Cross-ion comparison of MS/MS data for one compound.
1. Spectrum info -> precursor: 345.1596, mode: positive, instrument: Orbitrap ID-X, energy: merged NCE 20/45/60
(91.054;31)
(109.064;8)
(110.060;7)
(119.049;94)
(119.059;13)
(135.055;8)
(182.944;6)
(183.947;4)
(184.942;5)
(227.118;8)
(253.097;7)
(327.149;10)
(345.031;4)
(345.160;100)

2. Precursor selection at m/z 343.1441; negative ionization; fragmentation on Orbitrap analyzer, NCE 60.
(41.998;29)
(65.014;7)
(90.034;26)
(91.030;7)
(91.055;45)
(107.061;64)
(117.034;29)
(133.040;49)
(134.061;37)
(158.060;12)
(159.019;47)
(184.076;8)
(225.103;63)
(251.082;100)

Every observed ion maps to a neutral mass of 344.1523 from 345.1596 as [M+H]+; 344.1514 from 343.1441 as [M-H]-.
Provide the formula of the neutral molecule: C22H20N2O2
Write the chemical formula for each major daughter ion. from the [M+H]+ precursor, 327.149 C22H19N2O+, 227.118 C14H15N2O+, 119.059 C7H7N2+, 119.049 C8H7O+, 91.054 C7H7+
Q: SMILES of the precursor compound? Cc1ccc(NC(=O)c2cccc(NC(=O)Cc3ccccc3)c2)cc1
